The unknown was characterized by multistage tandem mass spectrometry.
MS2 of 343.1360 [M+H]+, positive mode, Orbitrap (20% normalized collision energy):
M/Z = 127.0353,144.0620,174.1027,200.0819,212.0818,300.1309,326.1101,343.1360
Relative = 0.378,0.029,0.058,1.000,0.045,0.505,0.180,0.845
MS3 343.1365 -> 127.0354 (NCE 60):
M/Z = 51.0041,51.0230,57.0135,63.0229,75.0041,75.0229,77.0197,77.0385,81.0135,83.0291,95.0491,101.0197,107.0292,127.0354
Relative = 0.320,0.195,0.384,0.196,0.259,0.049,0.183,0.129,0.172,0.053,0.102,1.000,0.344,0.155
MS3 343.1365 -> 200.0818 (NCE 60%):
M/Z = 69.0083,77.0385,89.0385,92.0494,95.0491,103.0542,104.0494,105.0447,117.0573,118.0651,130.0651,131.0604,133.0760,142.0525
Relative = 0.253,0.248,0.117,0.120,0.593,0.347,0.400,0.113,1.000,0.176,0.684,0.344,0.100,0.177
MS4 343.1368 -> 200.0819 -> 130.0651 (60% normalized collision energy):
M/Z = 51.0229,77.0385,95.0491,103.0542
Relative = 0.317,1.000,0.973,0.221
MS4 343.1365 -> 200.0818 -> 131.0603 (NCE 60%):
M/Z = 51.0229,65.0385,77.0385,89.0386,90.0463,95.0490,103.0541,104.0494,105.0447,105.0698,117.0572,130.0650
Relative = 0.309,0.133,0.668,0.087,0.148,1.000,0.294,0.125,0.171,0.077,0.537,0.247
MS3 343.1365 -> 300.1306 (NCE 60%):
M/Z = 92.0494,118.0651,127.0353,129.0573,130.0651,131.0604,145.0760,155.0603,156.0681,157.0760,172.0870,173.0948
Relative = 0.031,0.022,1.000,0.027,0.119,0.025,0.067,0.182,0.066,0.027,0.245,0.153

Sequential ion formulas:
C18H17F2N4O+ -(C11H12N4O)-> C7H5F2+
C18H17F2N4O+ -(C7H7F2N)-> C11H10N3O+
C18H17F2N4O+ -(CHNO)-> C17H16F2N3+
formula: C18H16F2N4O
smiles: Cc1cc(NC(=O)NCc2ccc(F)c(F)c2)nn1-c1ccccc1
